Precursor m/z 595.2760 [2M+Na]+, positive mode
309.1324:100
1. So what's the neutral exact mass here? 286.1430
2. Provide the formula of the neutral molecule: C15H18N4O2
3. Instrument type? Bruker timsTOF Pro 2
4. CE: stepped 20/40/60 eV
5. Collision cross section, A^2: 251.3
